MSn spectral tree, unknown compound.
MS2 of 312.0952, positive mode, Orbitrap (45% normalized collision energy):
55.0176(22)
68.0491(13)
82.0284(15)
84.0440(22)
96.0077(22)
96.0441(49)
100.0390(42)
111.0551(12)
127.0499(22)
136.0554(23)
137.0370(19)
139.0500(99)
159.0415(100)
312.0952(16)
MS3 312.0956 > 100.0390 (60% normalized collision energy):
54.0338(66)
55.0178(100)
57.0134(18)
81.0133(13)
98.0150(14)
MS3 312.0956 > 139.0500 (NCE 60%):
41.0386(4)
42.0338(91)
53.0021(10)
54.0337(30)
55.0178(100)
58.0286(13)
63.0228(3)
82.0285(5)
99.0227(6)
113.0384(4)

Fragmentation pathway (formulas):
C14H13F3N3O2+ -(C8H6F3N)-> C6H7N2O2+
1. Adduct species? [M+H]+
2. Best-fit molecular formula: C14H12F3N3O2
3. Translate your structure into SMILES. COc1ncc(C(=O)NCc2ccccc2C(F)(F)F)cn1
4. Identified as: 2-METHOXY-N-{[2-(TRIFLUOROMETHYL)PHENYL]METHYL}PYRIMIDINE-5-CARBOXAMIDE
